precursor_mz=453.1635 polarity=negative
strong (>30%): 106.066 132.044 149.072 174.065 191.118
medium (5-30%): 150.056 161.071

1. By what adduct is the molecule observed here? [M-H]-
2. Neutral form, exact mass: 454.1713
3. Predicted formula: C20H22N8O5
4. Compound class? Amino acids, peptides, and analogues
5. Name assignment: methotrexate
6. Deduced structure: CN(Cc1cnc2nc(N)nc(N)c2n1)c1ccc(C(=O)NC(CCC(=O)O)C(=O)O)cc1
7. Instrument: Orbitrap ID-X
8. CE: NCE 60%
